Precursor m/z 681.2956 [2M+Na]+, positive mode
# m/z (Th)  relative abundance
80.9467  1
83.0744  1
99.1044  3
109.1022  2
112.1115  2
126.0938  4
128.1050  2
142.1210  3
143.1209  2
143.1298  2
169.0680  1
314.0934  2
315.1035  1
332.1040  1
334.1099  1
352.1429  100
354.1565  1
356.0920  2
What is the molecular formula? C18H20FN3O2. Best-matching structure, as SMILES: Cc1noc(C2CCCN(C(=O)C3CC3c3ccccc3F)C2)n1. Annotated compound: 1-[2-(2-fluorophenyl)cyclopropanecarbonyl]-3-(3-methyl-1,2,4-oxadiazol-5-yl)piperidine. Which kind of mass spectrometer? Bruker timsTOF Pro 2. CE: 60 eV. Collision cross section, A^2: 253.0.
